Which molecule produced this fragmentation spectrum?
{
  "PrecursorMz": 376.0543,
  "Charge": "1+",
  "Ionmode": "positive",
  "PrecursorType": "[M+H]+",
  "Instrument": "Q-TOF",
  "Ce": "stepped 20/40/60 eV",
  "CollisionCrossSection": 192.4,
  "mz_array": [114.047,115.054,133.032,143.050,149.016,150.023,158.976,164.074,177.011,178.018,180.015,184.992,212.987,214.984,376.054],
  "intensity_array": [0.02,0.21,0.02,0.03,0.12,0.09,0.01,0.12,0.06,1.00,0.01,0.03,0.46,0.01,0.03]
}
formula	C16H19Cl2NO3S
rdbe	7
smiles	CN(C(=O)C1CC1c1ccc(Cl)c(Cl)c1)C1CCS(=O)(=O)CC1
name	2-(3,4-dichlorophenyl)-N-(1,1-dioxo-1lambda6-thian-4-yl)-N-methylcyclopropane-1-carboxamide
